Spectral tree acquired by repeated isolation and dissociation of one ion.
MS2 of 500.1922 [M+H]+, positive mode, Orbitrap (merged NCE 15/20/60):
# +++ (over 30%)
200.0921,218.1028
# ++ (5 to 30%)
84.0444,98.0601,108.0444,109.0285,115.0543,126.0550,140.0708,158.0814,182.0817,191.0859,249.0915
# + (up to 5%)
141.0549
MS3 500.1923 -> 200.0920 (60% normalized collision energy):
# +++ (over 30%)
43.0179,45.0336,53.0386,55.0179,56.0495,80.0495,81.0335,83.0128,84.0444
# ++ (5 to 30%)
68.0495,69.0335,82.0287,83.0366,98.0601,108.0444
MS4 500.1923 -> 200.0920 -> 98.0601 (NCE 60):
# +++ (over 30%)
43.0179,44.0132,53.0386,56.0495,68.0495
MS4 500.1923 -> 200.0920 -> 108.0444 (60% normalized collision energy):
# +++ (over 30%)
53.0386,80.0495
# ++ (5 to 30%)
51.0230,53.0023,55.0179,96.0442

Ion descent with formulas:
C26H30NO9+ -(C17H16O5)-> C9H14NO4+ -(C4H6O3)-> C5H8NO+
C26H30NO9+ -(C17H16O5)-> C9H14NO4+ -(C3H8O3)-> C6H6NO+
Question: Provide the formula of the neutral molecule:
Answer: C26H29NO9
Question: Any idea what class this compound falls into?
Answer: Organooxygen compounds / Carbohydrates and carbohydrate conjugates
Question: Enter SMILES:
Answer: COCC1OC(OC2OC(=O)C(C(O)c3ccccc3)=C2c2ccccc2)C(NC(C)=O)C(O)C1O
